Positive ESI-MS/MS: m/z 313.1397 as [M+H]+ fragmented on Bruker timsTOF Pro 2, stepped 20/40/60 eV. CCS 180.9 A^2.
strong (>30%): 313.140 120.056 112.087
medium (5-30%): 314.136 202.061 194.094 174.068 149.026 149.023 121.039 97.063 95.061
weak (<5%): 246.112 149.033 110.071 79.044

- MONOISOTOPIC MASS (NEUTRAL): 312.1335
- Can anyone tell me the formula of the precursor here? C15H17N6O2+
- Annotated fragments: 174.068 C9H8N3O+; 120.056 C6H6N3+; 112.087 C5H10N3+; 95.061 C5H7N2+; 79.044 C5H5N+
- Formula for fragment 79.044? C5H5N+
- Loss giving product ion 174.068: C6H9N3O
- Which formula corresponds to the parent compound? C15H16N6O2
- RDBE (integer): 11
- Structural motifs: amide; pyridine; pyrazole
- Top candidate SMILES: Cc1cc(NC(=O)CCc2nc(-c3ccncc3)no2)n(C)n1
